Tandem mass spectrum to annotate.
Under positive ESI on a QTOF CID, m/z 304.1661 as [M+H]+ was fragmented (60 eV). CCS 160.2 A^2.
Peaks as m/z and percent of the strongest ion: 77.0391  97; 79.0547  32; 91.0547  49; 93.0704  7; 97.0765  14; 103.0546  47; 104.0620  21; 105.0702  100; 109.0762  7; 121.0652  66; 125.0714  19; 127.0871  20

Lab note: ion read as [M+H]+, so M = 304.1661 - 1.0073 = 303.1588 Da.
How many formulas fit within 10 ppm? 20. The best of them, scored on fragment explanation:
C9H21N9OS -0.5 ppm, 100%
C16H21N3O3 +1.8 ppm, 100%
C10H22N7O2P +5.2 ppm, 100%
Fragment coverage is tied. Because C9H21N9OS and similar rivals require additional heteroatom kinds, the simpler C16H21N3O3 is chosen (+1.8 ppm; RDBE 8).
Sub-formulas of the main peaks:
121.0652 C8H9O+, loss of C8H13N3O2
105.0702 C8H9+, loss of C8H13N3O3
104.0620 C8H8+, loss of C8H14N3O3
103.0546 C8H7+, loss of C8H15N3O3
91.0547 C7H7+, loss of C9H15N3O3; benzyl/tropylium
79.0547 C6H7+, loss of C10H15N3O3
77.0391 C6H5+, loss of C10H17N3O3; phenyl
In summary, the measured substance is Cc1nn(C)c(C)c1OCC(=O)NCc1cccc(CO)c1, of composition C16H21N3O3.
